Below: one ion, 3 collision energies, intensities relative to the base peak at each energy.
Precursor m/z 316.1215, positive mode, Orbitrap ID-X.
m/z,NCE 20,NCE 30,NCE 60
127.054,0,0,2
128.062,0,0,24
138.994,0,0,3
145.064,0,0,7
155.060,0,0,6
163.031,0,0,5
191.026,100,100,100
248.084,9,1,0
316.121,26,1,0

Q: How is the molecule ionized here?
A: [M+H]+
Q: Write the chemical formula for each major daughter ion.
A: 191.026 C11H8ClO+; 128.062 C10H8+
Q: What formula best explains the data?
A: C17H18ClN3O
Q: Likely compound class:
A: Benzene and substituted derivatives / Halobenzenes
Q: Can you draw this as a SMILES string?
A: Clc1cccc(-c2ccc(CNCCCn3ccnc3)o2)c1
